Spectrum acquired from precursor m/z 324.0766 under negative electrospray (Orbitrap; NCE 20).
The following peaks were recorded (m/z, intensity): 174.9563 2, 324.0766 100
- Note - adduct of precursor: [M-H]-
- Possible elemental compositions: C15H11F4N3O (+0.2 ppm), C10H17F2N5OS2 (-1.2 ppm), C12H15N5O4S (-1.8 ppm), C12H12F5N3O2 (-3.4 ppm); 34 CHNOPSFCl formulas within 5 ppm
- Formula: C15H11F4N3O
